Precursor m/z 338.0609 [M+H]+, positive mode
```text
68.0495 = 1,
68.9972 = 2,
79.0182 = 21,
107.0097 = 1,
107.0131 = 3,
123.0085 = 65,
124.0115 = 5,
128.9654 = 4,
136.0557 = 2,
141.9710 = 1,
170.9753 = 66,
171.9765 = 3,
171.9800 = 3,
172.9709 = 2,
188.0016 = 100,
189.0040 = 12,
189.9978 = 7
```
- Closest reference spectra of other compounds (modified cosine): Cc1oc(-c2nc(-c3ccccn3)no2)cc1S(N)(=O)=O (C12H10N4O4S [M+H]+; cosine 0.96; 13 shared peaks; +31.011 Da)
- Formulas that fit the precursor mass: C14H12FN3O4S (+1.1 ppm), C13H14ClF2NO5 (+2.3 ppm), C9H7F4N7O3 (-3.0 ppm), C16H14Cl2FN3 (-3.7 ppm), C12H11F4N3O2S (+8.3 ppm); 96 CHNOPSFCl formulas within 10 ppm
- Formula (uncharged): C14H12FN3O4S
- Assign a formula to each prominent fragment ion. 79.0182 C5H3O+
- Neutral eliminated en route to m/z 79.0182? C9H10FN3O3S
- Propose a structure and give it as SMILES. Cc1ccc(-c2noc(-c3cc(S(N)(=O)=O)c(C)o3)n2)cc1F
- What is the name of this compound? 5-[3-(3-fluoro-4-methylphenyl)-1,2,4-oxadiazol-5-yl]-2-methylfuran-3-sulfonamide
- Instrument: Bruker timsTOF Pro 2
- Energy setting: 40 eV
- CCS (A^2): 179.9
